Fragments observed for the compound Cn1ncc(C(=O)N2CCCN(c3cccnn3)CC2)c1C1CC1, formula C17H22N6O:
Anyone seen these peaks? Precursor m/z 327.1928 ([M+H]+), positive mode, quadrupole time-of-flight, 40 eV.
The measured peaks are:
strong (>30%): 121.077 149.072
medium (5-30%): 80.050 94.066
weak (<5%): 93.057 105.046 106.053
